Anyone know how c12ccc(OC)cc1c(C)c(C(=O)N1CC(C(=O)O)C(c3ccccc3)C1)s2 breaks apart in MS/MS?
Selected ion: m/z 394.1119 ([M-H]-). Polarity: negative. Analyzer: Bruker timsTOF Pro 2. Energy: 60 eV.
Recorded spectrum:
major | 161.0070 [C9H5OS-] / 162.0144 [C9H6OS-]
moderate | 117.0707 [C9H9-] / 177.0383 [C10H9OS-]
